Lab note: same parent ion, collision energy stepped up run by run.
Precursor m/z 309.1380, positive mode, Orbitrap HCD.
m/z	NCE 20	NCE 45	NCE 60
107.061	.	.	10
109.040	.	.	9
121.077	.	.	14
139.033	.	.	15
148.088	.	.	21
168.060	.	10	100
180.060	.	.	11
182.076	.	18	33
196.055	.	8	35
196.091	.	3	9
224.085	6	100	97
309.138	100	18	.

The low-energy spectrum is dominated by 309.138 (C14H21N4O2S+), the high-energy spectrum by 168.060 (C7H10N3S+).
Adduct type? [M+H]+. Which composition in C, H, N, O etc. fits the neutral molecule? C14H20N4O2S. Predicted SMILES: CSc1nc(C)cc(N2CCOC(C(=O)NC3CC3)C2)n1.
